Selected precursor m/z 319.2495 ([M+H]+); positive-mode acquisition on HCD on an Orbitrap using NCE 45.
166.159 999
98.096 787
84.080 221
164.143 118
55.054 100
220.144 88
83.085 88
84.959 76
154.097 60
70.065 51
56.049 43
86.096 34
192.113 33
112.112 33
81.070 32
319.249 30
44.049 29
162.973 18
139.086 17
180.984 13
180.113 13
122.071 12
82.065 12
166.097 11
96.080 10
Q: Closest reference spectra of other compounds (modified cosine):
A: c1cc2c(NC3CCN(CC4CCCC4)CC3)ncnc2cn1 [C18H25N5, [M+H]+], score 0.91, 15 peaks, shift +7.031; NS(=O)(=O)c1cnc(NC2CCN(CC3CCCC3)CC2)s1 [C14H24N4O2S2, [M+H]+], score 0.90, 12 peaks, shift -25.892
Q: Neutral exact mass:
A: 318.2420
Q: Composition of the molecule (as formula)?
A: C18H30N4O
Q: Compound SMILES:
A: COCc1nc(C)cc(NC2CCN(CC3CCCC3)CC2)n1
